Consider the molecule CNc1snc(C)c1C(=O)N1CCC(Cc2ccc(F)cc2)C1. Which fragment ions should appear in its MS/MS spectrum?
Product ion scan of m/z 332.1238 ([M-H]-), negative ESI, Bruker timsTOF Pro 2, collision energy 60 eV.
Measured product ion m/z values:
| m/z | rel. int. | ion |
|---|---|---|
| 65.999 | 24 |  |
| 70.984 | 57 |  |
| 71.992 | 7 |  |
| 81.022 | 37 | C4H3NO- |
| 96.046 | 7 | C5H6NO- |
| 98.007 | 17 | C4H4NS- |
| 109.047 | 10 | C7H6F- |
| 112.009 | 100 | C4H4N2S- |
| 121.040 | 12 |  |
| 127.032 | 31 |  |
| 133.048 | 10 |  |
| 135.056 | 25 |  |
| 138.996 | 41 | C5H3N2OS- |
| 147.061 | 39 | C10H8F- |
| 238.071 | 7 |  |
| 270.104 | 48 |  |
